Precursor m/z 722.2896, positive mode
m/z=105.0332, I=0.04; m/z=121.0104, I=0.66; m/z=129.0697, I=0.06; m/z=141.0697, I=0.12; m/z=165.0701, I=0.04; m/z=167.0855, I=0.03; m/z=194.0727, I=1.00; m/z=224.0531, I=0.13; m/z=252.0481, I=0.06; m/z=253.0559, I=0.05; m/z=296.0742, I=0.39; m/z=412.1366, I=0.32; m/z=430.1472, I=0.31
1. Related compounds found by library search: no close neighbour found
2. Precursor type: [M+H]+
3. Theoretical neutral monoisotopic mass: 721.2822
4. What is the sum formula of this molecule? C41H43N3O7S
5. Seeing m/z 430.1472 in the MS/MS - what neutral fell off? C15H20N2O4
6. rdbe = 22
7. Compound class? Oxazoles
8. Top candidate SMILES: O=C(CCCCCCC(=O)Nc1ccc(C2OC(CSc3nc(-c4ccccc4)c(-c4ccccc4)o3)CC(c3ccc(CO)cc3)O2)cc1)NO
9. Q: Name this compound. Tubacin
10. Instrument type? Orbitrap ID-X
11. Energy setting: merged NCE 15/20/60
